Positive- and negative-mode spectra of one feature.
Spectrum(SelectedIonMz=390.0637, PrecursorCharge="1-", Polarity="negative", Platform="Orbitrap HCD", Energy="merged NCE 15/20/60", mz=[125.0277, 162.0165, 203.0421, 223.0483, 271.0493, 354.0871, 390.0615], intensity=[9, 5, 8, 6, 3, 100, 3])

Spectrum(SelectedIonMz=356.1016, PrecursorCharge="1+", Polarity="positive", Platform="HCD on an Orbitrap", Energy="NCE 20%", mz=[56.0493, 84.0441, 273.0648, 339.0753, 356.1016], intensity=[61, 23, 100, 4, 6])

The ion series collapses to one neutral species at 355.0943 from 390.0637 as [M+Cl]-, 355.0943 from 356.1016 as [M+H]+.
{"formula": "C16H13F4N3O2", "fragments": "from the [M+H]+ precursor, 339.0753 C16H11F4N2O2+, 273.0648 C12H9F4N2O+, 84.0441 C4H6NO+, 56.0493 C3H6N+", "smiles": "NC1(C(=O)Nc2ccc(Oc3ccc(C(F)(F)F)cn3)c(F)c2)CC1"}
